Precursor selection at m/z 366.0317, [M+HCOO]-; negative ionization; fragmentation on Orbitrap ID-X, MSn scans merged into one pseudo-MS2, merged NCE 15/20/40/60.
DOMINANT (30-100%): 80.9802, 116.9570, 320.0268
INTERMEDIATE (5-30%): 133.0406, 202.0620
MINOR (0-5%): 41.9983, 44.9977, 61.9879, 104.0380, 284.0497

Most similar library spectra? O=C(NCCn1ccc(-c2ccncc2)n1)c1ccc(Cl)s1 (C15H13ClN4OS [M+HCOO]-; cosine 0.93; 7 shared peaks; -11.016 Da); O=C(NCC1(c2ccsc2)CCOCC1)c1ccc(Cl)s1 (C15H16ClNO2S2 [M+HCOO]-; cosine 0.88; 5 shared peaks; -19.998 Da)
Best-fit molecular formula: C14H12ClN3O2S
Neutral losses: CH2O2 (formic acid from the adduct) to 320.0268
Inferred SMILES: O=C(NCCn1cc(-c2ccoc2)cn1)c1ccc(Cl)s1
